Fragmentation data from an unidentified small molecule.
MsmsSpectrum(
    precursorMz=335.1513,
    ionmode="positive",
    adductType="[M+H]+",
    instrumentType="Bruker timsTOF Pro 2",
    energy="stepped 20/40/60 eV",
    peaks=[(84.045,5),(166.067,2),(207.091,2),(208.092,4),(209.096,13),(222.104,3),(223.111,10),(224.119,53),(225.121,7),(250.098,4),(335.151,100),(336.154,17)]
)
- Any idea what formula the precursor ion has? C19H19N4O2+
- For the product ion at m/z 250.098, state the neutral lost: C4H7NO
- Formula: C19H18N4O2
- Count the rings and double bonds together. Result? 13
- Molecular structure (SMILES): Cc1nc2cc(NC(=O)C3CCC(=O)N3)ccc2n1-c1ccccc1
